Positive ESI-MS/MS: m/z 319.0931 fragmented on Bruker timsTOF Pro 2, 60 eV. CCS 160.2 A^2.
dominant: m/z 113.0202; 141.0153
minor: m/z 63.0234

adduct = [M+H]+
formula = C13H16F2N2O3S
smiles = CS(=O)(=O)N1CCCN(C(=O)c2ccc(F)cc2F)CC1
